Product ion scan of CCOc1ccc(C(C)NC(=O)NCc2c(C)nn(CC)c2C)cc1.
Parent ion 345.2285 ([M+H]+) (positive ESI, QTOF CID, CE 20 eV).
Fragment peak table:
**dominant [over 30%]** 345.229; 125.108; 137.108
**intermediate [5 to 30%]** 149.097; 180.114
